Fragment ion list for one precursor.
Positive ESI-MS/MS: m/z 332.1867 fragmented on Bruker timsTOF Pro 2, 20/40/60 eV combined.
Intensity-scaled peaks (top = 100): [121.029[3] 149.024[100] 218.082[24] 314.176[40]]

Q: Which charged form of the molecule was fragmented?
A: [M+H]+
Q: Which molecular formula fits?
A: C19H25NO4
Q: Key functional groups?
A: amide; alcohol; benzene ring; pyrrolidine
Q: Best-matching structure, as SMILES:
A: c12cccc(C(=O)N3CCCC3C3CCCCC3(C)O)c1OCO2
Q: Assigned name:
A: 2-[1-(1,3-dioxaindane-4-carbonyl)pyrrolidin-2-yl]-1-methylcyclohexan-1-ol
